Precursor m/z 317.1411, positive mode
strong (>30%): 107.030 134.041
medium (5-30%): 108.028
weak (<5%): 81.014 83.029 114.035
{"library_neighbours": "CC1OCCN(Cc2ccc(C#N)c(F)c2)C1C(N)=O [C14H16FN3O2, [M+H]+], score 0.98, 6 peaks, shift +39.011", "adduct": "[M+H]+", "formula": "C16H17FN4O2", "smiles": "Cc1noc(C2CN(Cc3cccc(C#N)c3F)CC(C)O2)n1", "instrument": "Bruker timsTOF Pro 2", "collision_energy": "60 eV", "ccs": "180.6"}
